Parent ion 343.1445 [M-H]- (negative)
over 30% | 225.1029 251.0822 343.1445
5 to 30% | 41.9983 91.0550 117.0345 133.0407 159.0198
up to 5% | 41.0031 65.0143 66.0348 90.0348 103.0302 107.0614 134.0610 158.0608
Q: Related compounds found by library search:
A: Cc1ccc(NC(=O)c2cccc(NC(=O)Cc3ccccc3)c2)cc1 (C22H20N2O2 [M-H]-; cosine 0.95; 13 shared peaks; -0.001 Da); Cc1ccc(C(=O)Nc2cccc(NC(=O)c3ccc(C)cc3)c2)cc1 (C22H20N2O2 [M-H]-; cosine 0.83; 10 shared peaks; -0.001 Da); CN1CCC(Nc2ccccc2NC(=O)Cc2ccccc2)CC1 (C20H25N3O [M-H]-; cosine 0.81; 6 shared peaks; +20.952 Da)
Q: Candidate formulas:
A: C22H20N2O2 (-2.0 ppm), C16H25ClF4O (-3.6 ppm), C16H26Cl2N4 (-4.9 ppm); 32 CHNOPSFCl formulas within 5 ppm
Q: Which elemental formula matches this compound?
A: C22H20N2O2
Q: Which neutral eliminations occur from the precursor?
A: C7H8 (toluene) to 251.0822
Q: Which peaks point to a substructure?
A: 41.9983 = cyanate
Q: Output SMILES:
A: Cc1ccccc1C(=O)Nc1cccc(NC(=O)Cc2ccccc2)c1
Q: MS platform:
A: Orbitrap ID-X, MSn scans merged into one pseudo-MS2
Q: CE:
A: stepped or merged NCE 20/40/45/60
